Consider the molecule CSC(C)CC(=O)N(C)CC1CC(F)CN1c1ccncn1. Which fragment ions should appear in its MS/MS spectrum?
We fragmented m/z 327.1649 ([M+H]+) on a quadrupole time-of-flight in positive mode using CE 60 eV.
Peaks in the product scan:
Large (over 30%): 75.0270 [C3H7S+], 160.0873 [C9H10N3+], 180.0935 [C9H11FN3+]. Medium (5 to 30%): 79.0301, 80.0503, 81.0578, 82.0660 [C5H8N+], 94.0657 [C6H8N+], 96.0814 [C6H10N+], 108.0561 [C5H6N3+], 120.0579, 132.0585, 133.0747 [C8H9N2+], 134.0721, 146.0719, 158.0718 [C9H8N3+].
